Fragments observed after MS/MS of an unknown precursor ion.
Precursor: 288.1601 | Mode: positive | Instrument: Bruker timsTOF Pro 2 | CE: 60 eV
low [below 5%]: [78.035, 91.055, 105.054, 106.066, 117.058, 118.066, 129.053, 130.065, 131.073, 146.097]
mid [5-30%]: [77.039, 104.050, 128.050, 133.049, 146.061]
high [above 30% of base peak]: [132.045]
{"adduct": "[M+H]+", "neutral_mass": "287.1521", "precursor_ion": "C17H22NO3+", "fragments": "132.045 C8H6NO+; 104.050 C7H6N+; 77.039 C6H5+", "diagnostic_ions": "77.039 = phenyl", "formula": "C17H21NO3", "rdbe": "8", "groups": "carboxylic acid, amide, benzene ring", "smiles": "O=C(CC1(C(=O)O)CCC1)N1CCCCc2ccccc21", "name": "1-[2-oxo-2-(2,3,4,5-tetrahydro-1H-1-benzazepin-1-yl)ethyl]cyclobutane-1-carboxylic acid"}
